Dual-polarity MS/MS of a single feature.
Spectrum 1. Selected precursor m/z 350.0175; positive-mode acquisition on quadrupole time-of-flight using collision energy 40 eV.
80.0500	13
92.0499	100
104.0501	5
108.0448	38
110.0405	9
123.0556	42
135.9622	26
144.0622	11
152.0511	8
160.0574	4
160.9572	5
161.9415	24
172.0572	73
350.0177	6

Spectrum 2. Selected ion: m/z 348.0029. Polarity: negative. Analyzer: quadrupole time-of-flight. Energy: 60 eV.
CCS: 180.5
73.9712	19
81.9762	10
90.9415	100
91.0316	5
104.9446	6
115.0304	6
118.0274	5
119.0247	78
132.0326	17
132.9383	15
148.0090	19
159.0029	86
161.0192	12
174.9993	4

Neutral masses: 349.0102 from 350.0175 as [M+H]+, 349.0102 from 348.0029 as [M-H]-.
1. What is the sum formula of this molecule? C12H10ClF2N3O3S
2. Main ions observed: from the [M-H]- precursor, 132.9383 C3ClNOS-; 119.0247 C6H3N2O-; 115.0304 C7H3N2-; 104.9446 C2ClNS-; 81.9762 C3NS-
3. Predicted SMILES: O=C(NCc1cccnc1OCC(F)F)c1snc(O)c1Cl
